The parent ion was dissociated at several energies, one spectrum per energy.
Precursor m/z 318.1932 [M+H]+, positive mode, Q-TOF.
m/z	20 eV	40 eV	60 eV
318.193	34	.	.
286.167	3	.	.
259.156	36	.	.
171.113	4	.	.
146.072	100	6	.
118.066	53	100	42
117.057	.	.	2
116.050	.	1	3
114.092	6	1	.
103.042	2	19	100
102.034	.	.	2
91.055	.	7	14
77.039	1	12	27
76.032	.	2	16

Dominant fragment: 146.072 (C8H8N3+) at low energy, 103.042 (C7H5N+) at high energy.
Fragments	259.156 C14H19N4O+; 146.072 C8H8N3+; 118.066 C8H8N+; 103.042 C7H5N+; 91.055 C7H7+; 77.039 C6H5+; 76.032 C6H4+
Formula	C16H23N5O2
Smiles	c1c(CN2CCCC2(COC)C(=O)NC)ccc2c1nnn2C
